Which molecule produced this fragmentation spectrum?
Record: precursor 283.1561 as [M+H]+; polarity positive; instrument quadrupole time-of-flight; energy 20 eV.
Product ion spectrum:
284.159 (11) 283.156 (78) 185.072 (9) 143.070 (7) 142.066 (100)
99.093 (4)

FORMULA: C16H18N4O
GROUPS: benzene ring, pyridine
SMILES: CCCCc1nnc(NCc2cccc3cccnc23)o1
NAME: 5-butyl-N-[(quinolin-8-yl)methyl]-1,3,4-oxadiazol-2-amine
